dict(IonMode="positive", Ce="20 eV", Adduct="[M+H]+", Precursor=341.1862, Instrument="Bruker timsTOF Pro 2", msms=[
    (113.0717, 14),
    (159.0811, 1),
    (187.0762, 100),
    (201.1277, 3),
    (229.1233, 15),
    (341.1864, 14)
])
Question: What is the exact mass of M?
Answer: 340.1787
Question: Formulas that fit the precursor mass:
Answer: C20H24N2O3 (+0.7 ppm), C13H24N8OS (-1.3 ppm), C10H22F6N6 (-6.1 ppm), C12H29ClN6OS (-6.7 ppm); 43 CHNOPSFCl formulas within 10 ppm
Question: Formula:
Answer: C20H24N2O3
Question: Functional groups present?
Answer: amide; benzene ring
Question: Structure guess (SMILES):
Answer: CC(C)c1ccc2c(c1)C1(CCO2)CC1C(=O)N(C)Cc1ccon1
